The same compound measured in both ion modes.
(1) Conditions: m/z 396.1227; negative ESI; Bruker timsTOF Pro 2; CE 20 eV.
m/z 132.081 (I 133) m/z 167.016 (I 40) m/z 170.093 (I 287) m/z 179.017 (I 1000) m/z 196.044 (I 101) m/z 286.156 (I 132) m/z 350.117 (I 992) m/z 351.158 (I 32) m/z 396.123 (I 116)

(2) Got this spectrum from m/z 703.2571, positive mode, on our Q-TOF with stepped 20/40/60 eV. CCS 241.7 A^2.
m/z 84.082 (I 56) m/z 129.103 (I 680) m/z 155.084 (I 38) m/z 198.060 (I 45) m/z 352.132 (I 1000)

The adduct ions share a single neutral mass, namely 351.1245 from 396.1227 as [M+HCOO]-, 351.1249 from 703.2571 as [2M+H]+.
{"formula": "C16H21N3O4S", "fragments": "from the [M+HCOO]- precursor, 350.117 C16H20N3O4S-; 286.156 C16H20N3O2-; 179.017 C9H7O2S-; 170.093 C7H12N3O2-; 132.081 C9H10N-", "smiles": "C1(=O)C(NC(=O)NCC2CS(=O)(=O)c3ccccc32)CCCN1C", "name": "3-[(1,1-dioxo-2,3-dihydro-1lambda6-benzothiophen-3-yl)methyl]-1-(1-methyl-2-oxopiperidin-3-yl)urea"}
